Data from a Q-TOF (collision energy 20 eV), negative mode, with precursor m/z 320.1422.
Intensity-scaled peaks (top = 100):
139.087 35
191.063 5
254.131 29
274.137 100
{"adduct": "[M+HCOO]-", "formula": "C12H19F2N3O2", "smiles": "CC(F)(F)CCNC(=O)N1CCN(C2CC2)C(=O)C1", "name": "4-cyclopropyl-N-(3,3-difluorobutyl)-3-oxopiperazine-1-carboxamide"}
